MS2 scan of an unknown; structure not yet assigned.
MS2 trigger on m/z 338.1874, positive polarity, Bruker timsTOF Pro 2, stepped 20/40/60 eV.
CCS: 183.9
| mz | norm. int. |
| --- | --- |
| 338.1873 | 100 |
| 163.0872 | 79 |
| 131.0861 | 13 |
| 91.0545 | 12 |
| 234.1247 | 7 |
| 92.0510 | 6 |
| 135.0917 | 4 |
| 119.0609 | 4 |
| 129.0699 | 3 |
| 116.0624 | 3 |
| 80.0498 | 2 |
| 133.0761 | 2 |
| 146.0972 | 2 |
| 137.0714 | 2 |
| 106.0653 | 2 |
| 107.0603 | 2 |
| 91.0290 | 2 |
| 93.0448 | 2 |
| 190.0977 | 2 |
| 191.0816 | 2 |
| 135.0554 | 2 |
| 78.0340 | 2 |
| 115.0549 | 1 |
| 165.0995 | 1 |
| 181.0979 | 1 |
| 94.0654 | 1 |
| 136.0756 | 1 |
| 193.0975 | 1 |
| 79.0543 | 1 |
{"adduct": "[M+H]+", "formula": "C20H23N3O2", "smiles": "CC1Cc2ccccc2CN1C(=O)c1cc(N2CCOCC2)ccn1"}
